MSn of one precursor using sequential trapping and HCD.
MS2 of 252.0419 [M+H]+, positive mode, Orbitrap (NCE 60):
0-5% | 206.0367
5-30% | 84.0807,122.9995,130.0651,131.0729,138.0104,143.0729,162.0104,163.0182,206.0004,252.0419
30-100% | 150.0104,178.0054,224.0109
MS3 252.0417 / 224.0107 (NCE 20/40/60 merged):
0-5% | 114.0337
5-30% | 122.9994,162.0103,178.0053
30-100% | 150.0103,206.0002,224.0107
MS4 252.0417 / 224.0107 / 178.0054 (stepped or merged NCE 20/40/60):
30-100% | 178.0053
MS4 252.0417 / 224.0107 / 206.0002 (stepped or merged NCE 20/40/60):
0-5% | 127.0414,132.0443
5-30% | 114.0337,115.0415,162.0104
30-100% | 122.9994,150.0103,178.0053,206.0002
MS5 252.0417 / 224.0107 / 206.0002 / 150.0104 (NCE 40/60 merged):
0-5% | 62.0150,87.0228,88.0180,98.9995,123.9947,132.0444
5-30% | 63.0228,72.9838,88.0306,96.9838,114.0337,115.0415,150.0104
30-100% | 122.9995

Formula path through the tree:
C12H11ClNO3+, minus C2H4 gives C10H7ClNO3+, minus CH2O2 gives C9H5ClNO+
C12H11ClNO3+, minus C2H4 gives C10H7ClNO3+, minus H2O gives C10H5ClNO2+, minus C2O2 gives C8H5ClN+
formula: C12H10ClNO3
smiles: CCn1cc(C(=O)O)c(=O)c2cc(Cl)ccc21
